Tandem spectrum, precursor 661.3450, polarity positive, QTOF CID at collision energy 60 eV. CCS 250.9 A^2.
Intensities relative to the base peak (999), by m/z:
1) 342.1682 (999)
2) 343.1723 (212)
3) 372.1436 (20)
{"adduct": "[2M+Na]+", "formula": "C18H25NO4", "precursor_ion": "C36H50N2NaO8+", "rdbe": "7"}
